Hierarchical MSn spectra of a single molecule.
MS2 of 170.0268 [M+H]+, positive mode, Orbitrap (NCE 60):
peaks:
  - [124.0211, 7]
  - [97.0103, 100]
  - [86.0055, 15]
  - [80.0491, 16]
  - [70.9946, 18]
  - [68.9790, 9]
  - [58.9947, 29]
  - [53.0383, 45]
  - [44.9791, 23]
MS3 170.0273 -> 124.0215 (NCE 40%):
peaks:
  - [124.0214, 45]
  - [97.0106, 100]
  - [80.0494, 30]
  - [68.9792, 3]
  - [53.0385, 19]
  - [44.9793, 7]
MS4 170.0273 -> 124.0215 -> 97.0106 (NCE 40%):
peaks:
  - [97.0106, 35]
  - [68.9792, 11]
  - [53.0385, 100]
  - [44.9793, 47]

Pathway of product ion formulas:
C7H8NO2S+ -(CH2O2)-> C6H6NS+ -(CHN)-> C5H5S+
Which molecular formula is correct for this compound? C7H7NO2S. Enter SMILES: c1(C2CC2)ncsc1C(=O)O.
